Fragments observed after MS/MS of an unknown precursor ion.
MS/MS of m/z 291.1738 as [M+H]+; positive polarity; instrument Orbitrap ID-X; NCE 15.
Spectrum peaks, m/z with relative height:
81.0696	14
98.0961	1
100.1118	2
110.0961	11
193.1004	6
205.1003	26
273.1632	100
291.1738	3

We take [M+H]+, so the intact neutral weighs 291.1738 - 1.0073 = 290.1665 Da.
Taking C13H26N2O3S from the 8 candidates at 5 ppm (+0.4 ppm error, RDBE 2).
Here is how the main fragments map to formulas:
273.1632 C13H25N2O2S+, loss of water (H2O)
205.1003 C8H17N2O2S+, loss of C5H10O
193.1004 C7H17N2O2S+, loss of C6H10O
110.0961 C7H12N+, loss of C6H15NO3S
81.0696 C6H9+, loss of C7H18N2O3S
Substructure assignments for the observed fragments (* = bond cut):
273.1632 *C1(CN(C)S(=O)(=O)N2CCC(C)CC2)CCCC1
205.1003 *CN(C)S(=O)(=O)N1CCC(C)CC1
193.1004 *N(C)S(=O)(=O)N1CCC(C)CC1
110.0961 *N(C)CC1(*)CCCC1
The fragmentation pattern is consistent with CC1CCN(S(=O)(=O)N(C)CC2(O)CCCC2)CC1, formula C13H26N2O3S.
